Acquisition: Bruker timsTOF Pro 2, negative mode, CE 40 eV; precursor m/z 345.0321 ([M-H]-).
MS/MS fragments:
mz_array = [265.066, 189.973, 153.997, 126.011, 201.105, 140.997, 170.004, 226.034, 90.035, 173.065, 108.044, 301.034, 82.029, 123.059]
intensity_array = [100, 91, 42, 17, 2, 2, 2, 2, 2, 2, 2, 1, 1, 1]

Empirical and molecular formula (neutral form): C13H15ClN2O5S
Molecular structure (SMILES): CC1(CNS(=O)(=O)c2ccc(C(=O)O)c(Cl)c2)CCC(=O)N1
